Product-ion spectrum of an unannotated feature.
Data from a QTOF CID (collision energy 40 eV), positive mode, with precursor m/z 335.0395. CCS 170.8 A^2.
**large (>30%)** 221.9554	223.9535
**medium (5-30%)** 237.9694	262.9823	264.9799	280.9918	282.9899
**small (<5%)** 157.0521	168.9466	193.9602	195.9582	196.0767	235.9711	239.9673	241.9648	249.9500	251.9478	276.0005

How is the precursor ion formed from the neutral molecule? [M+H]+
Give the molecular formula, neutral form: C15H15BrN2O2
Groups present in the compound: amide, benzene ring, pyridine, aryl bromide
Which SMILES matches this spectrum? CN(CC1CC1)C(=O)c1cc(=O)c2cc(Br)ccc2[nH]1
